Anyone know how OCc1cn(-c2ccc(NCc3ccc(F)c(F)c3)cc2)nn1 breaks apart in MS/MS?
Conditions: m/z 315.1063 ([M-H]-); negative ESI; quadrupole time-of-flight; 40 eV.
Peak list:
big peaks, 30-100%: [113.0205 [C6H3F2-]]
mid-size peaks, 5-30%: [73.0080 [C6H-] 93.0133 [C6H2F-] 93.0152 119.0609 130.0575 143.0617 [C9H7N2-] 143.0663 173.0713 173.0747 255.0717 255.0791]
